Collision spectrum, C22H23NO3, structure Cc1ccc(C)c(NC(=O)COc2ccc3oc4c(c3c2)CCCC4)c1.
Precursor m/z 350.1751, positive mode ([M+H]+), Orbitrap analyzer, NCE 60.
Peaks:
[91.054,32]
[107.049,18]
[120.080,100]
[134.096,89]
[145.065,14]
[160.052,58]
[173.096,57]
[187.075,13]
[188.083,25]
[189.091,53]
[201.091,45]
